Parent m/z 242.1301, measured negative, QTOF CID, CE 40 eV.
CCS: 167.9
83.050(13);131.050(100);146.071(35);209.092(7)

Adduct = [M-H]-
Formula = C14H17N3O
Precursor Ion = C14H16N3O-
Rdbe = 8
Groups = alcohol; benzene ring; pyrrolidine; imidazole
Smiles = OC1(C2CC2)CCN(c2nc3ccccc3[nH]2)C1
